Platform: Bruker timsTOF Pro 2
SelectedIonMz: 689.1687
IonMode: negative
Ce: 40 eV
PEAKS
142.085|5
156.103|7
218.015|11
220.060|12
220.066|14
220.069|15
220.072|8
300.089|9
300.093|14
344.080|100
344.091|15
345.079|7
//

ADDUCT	[2M-H]-
FORMULA	C14H19NO7S
FRAGMENTS	344.080 C14H18NO7S-, 220.066 C8H14NO4S-
SMILES	COC(=O)c1cc(S(=O)(=O)N2CCC(CC(=O)O)CC2)oc1C
